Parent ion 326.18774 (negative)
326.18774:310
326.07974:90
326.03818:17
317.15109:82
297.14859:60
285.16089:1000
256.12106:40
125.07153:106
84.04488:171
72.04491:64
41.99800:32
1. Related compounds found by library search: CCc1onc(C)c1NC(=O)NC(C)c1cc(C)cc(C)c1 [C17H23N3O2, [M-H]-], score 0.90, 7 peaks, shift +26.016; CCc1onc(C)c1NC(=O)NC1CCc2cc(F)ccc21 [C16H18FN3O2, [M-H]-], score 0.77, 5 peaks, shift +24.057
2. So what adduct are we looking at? [M-H]-
3. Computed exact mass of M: 327.1947
4. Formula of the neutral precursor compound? C19H25N3O2
5. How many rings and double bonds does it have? 9
6. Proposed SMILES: CCc1onc(C)c1NC(=O)NCC1CCc2ccccc2CC1
7. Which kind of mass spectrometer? Orbitrap ID-X
8. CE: 15% (normalized)
